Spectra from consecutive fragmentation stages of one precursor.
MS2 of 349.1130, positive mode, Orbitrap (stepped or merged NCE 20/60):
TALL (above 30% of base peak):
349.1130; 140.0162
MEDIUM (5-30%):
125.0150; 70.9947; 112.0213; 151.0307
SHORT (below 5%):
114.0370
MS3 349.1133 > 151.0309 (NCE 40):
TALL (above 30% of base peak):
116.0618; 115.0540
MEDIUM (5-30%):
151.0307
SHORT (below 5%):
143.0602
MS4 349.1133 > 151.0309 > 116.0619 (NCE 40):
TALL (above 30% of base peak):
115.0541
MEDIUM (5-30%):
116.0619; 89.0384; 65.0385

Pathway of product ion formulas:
C18H22ClN2OS+ -(C9H14N2OS)-> C9H8Cl+ -(Cl)-> C9H8+
Precursor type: [M+H]+. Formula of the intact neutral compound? C18H21ClN2OS. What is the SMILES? c1cc(Cl)ccc1C1CCCCN(C(=O)c2sc(C)nc2C)C1.
